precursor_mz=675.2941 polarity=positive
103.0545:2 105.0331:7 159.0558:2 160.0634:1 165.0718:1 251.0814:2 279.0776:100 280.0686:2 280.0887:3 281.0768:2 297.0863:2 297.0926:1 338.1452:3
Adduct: [2M+H]+
Formula: C19H19N3O3
Fragments: 279.0776 C16H11N2O3+, 105.0331 C7H5O+
Smiles: CCN(C)C(=O)c1cccc(OCc2nnc(-c3ccccc3)o2)c1
Instrument: Bruker timsTOF Pro 2
Collision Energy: 60 eV
Ccs: 248.2
